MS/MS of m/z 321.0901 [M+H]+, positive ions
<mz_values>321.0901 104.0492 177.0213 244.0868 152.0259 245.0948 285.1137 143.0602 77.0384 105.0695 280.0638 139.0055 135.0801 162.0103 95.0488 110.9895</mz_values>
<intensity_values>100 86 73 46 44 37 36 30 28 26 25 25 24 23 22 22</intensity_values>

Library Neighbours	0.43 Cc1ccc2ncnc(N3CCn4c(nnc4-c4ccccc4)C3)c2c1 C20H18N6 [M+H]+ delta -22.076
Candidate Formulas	C18H13ClN4 (-0.2 ppm), C12H20ClF3O2S (+1.1 ppm), C10H19F2O7P (-2.6 ppm), C7H16Cl2F2N8 (-4.6 ppm); 40 CHNOPSFCl formulas within 5 ppm
Formula	C18H13ClN4
Fragments	285.1137 C18H13N4+; 77.0384 C6H5+
Smiles	Cc1nnc(-c2ccc(Cl)cc2)c2cn(-c3ccccc3)nc12
Instrument	Orbitrap ID-X
Collision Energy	NCE 60%
